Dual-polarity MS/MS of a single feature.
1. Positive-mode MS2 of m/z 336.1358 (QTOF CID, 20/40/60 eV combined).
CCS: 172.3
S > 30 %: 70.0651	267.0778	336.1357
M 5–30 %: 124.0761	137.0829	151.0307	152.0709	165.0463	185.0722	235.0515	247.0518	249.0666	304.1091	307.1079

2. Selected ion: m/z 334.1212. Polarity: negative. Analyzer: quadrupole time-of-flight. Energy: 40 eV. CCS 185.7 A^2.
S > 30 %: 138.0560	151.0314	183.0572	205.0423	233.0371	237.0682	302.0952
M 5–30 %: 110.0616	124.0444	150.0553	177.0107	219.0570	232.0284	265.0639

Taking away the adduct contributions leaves 335.1285 from 336.1358 as [M+H]+; 335.1285 from 334.1212 as [M-H]-.
- Anyone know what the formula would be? C16H18FN3O4
- Major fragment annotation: from the [M-H]- precursor, 302.0952 C15H13FN3O3-, 233.0371 C11H6FN2O3-, 205.0423 C10H6FN2O2-, 151.0314 C7H4FN2O-, 138.0560 C7H8NO2-
- Top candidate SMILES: COC(=O)Nc1cc(NC(=O)C2CC(=O)N(C3CC3)C2)ccc1F
